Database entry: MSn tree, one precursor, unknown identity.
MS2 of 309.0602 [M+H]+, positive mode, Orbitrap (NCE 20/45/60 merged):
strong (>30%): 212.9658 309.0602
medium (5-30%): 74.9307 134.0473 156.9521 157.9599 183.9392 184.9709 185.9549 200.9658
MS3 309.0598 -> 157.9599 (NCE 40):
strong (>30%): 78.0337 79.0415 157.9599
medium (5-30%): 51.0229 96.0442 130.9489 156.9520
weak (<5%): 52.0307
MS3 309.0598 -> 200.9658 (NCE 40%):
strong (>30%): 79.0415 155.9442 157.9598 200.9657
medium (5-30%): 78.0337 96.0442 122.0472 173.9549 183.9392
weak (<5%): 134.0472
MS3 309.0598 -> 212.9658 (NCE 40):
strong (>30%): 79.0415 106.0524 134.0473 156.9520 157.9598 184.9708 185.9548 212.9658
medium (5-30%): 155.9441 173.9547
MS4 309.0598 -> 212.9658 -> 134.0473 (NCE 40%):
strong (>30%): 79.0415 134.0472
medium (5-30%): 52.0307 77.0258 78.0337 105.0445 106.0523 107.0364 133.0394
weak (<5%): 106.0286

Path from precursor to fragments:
C14H18BrN2O+ -(C9H13NO)-> C5H5BrN+
C14H18BrN2O+ -(C8H12)-> C6H6BrN2O+
C14H18BrN2O+ -(C7H12)-> C7H6BrN2O+ -(Br)-> C7H6N2O+
Q: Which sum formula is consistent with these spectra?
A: C14H17BrN2O
Q: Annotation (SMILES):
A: O=C(NCCC1=CCCCC1)c1cncc(Br)c1
Q: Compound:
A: 5-bromo-N-[2-(1-cyclohexen-1-yl)ethyl]nicotinamide
